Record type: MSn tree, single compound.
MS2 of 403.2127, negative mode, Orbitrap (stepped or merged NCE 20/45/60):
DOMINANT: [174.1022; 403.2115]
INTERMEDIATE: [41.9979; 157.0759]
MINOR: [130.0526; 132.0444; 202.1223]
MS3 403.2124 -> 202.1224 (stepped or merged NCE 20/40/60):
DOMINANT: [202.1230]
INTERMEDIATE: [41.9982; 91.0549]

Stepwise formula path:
C24H27N4O2- -(C13H13O2)-> C11H14N4-
ADDUCT	[M-H]-
FORMULA	C24H28N4O2
SMILES	c1cccc2[nH]c(CCCNC(=O)C(CC(C)C)N3Cc4ccccc4C3=O)nc12
